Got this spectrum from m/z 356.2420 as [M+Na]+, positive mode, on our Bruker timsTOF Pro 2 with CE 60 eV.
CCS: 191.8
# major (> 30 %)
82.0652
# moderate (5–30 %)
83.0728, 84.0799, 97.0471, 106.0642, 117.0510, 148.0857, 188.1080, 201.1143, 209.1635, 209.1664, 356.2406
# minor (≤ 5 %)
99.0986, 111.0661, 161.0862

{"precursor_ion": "C18H31N5NaO+", "fragments": "201.1143 C11H13N4+; 148.0857 C6H11N3Na+; 84.0799 C5H10N+; 83.0728 C5H9N+; 82.0652 C5H8N+", "formula": "C18H31N5O", "rdbe": "6", "groups": "amide, tertiary amine, piperidine, pyrrolidine", "smiles": "CC(C)Cn1cnnc1C1CCCN1CC(=O)N1CCCCC1C"}
